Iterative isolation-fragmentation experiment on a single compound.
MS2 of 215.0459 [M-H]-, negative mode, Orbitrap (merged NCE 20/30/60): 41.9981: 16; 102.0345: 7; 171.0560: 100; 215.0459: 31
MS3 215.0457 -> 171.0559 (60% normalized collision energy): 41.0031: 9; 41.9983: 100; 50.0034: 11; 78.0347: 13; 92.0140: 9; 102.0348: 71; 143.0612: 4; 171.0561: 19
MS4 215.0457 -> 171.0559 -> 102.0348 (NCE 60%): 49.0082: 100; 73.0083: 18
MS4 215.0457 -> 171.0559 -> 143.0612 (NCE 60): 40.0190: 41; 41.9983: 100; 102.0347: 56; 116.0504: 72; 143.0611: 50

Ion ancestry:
C11H7N2O3- -(CO2)-> C10H7N2O- -(CO)-> C9H7N2-
What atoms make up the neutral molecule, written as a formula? C11H8N2O3
Give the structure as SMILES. O=C(O)c1ccc(-c2cccnc2)[nH]c1=O
